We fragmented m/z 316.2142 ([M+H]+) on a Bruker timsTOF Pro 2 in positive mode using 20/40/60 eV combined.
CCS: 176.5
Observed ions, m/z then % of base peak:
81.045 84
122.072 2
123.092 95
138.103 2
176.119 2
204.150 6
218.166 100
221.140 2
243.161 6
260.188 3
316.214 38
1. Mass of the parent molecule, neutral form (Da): 315.2059
2. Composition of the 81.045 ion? C4H5N2+
3. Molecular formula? C17H25N5O
4. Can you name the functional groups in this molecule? tertiary amine, pyrrolidine, pyrazole
5. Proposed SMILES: CCc1nnc(C23CCC2CCN3Cc2ccn(C(C)C)n2)o1
